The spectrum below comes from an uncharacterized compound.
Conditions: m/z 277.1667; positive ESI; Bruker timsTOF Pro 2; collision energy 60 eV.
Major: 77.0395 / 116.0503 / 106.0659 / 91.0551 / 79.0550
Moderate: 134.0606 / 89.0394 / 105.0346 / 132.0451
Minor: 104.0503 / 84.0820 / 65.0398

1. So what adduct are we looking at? [M+H]+
2. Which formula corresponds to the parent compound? C14H20N4O2
3. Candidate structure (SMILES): c1cccc(NC)c1C(=O)N1CCC(NC(N)=O)CC1
